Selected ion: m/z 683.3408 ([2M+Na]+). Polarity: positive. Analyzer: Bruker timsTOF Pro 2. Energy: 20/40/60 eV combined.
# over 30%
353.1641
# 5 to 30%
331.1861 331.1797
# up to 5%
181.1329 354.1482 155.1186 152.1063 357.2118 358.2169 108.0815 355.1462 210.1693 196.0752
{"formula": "C19H23FN2O2", "fragments": "353.1641 C19H23FN2NaO2+, 181.1329 C10H17N2O+, 155.1186 C8H15N2O+", "smiles": "Cc1c(CNC(=O)C2CC2C2CCNCC2)oc2ccc(F)cc12"}
